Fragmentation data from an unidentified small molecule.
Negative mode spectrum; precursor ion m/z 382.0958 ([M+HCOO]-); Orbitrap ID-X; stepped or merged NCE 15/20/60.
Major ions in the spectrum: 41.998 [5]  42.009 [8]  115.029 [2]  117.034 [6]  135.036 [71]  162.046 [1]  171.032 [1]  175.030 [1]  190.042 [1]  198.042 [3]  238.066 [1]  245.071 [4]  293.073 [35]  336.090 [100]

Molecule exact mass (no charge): 337.0975
What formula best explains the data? C17H12FN5O2
rdbe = 14
Substructures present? amide; benzene ring; furan; aryl fluoride
Inferred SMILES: O=C(NCc1nnnn1-c1ccc(F)cc1)c1cc2ccccc2o1
